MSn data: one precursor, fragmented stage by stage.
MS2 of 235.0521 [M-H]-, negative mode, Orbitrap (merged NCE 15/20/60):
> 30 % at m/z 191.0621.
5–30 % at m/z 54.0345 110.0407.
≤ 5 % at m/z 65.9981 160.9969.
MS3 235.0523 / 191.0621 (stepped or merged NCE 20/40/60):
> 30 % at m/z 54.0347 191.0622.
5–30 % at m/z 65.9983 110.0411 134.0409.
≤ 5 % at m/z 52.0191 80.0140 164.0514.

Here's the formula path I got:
C11H8FN2O3-, minus CO2 gives C10H8FN2O-
Which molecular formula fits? C11H9FN2O3. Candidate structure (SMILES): O=C(O)Cc1cc(=O)n(-c2ccc(F)cc2)[nH]1.
